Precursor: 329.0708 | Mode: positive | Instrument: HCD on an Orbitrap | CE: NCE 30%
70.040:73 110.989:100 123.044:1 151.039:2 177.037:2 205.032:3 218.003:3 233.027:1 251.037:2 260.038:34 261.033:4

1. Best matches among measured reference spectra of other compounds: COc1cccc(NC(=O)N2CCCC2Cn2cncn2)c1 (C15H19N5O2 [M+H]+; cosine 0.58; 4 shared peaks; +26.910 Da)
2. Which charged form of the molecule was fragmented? [M+H]+
3. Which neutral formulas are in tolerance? C15H12N4O3S (+1.6 ppm), C17H13ClF4 (-2.0 ppm), C12H19ClFO5P (-2.3 ppm), C10H7F3N8O2 (-2.7 ppm), C20H9FN2O2 (-3.9 ppm); 49 CHNOPSFCl formulas within 5 ppm
4. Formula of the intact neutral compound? C15H12N4O3S
5. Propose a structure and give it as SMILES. COc1cc(C=Nn2cnnc2)ccc1OC(=O)c1cccs1
